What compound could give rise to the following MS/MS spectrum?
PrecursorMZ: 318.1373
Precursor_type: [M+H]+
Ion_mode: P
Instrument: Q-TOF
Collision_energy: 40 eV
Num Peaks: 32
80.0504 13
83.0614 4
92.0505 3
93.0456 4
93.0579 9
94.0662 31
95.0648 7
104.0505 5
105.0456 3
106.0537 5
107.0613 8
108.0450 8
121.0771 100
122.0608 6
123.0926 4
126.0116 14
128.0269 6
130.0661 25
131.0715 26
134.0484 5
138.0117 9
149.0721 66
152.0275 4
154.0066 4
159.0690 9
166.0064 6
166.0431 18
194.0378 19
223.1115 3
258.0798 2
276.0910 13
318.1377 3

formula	C17H20ClN3O
groups	amide; benzene ring; pyrazole; aryl chloride
smiles	CC(C)N(C(=O)C1CC1c1cnn(C)c1)c1ccc(Cl)cc1
